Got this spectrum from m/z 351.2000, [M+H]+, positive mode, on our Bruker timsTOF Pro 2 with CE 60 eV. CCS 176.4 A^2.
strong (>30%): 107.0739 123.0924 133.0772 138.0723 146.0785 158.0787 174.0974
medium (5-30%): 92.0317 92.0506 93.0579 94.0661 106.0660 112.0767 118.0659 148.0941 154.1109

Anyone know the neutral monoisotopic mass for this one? 350.1918. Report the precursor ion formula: C18H25F2N4O+. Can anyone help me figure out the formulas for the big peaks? 174.0974 C8H12F2N2+; 158.0787 C8H10F2N+; 154.1109 C8H14N2O+; 146.0785 C7H10F2N+; 112.0767 C6H10NO+. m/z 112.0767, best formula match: C6H10NO+. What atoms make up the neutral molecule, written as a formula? C18H24F2N4O. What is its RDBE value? 8. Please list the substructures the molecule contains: amide; tertiary amine; benzene ring; piperidine; imidazole. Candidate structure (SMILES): Cc1nc2ccccc2n1CCNC(=O)C1CCN(CC(F)F)CC1.
